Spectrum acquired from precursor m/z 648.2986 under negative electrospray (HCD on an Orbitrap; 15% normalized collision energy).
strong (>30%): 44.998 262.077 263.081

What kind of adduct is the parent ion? [M+HCOO]-. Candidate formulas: C40H37N5O (+1.0 ppm), C27H47FN5O5PS (-2.6 ppm), C32H44ClF2N5S (+5.0 ppm); 183 CHNOPSFCl formulas within 5 ppm. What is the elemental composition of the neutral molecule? C40H37N5O. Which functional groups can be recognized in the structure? secondary amine, benzene ring, piperidine, imidazole. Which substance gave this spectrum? Deltarasin. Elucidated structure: c1ccc(Cn2c(-c3ccc(OCC(C4CCNCC4)n4c(-c5ccccc5)nc5ccccc54)cc3)nc3ccccc32)cc1.
